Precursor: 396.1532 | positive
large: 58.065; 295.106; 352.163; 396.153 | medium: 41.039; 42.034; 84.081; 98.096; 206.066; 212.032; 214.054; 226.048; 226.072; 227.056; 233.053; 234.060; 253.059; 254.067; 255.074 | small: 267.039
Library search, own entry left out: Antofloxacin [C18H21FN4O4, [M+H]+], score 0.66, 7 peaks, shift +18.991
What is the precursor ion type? [M+H]+
Monoisotopic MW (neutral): 395.1457
Formula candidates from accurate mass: C19H20F3N3O3 (+0.6 ppm), C16H21F4N3O4 (-2.3 ppm), C16H27ClFN3O3S (+3.4 ppm); 62 CHNOPSFCl formulas within 5 ppm
Elemental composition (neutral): C19H20F3N3O3
Assigned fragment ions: 352.163 C18H21F3N3O+; 295.106 C15H14F3N2O+; 227.056 C11H8F3NO+; 226.072 C11H9F3N2+; 58.065 C3H8N+
Which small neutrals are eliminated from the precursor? CO2 (carbon dioxide) to 352.163
Compound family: Quinoline carboxylic acids
Annotated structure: C1(C)CN(c2c(F)c(F)c3c(=O)c(C(=O)O)cn(C4CC4)c3c2F)CC(C)N1
Name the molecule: Orbifloxacin
Instrument: Orbitrap ID-X
Which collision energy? merged NCE 20/30/60
